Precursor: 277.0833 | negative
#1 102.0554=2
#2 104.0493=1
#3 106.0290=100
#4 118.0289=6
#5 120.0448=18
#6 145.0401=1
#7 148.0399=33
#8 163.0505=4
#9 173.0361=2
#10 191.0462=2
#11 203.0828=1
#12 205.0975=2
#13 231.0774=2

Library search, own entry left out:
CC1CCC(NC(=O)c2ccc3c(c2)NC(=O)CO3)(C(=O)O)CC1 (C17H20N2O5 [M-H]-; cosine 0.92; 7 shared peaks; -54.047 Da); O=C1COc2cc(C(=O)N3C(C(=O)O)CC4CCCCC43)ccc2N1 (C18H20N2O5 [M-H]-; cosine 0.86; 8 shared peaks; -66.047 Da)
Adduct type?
[M-H]-
State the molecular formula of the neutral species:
C13H14N2O5
Write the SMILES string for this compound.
O=C(O)CCCNC(=O)c1ccc2c(c1)OCC(=O)N2
MS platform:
Bruker timsTOF Pro 2
CE:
40 eV
CCS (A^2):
168.7
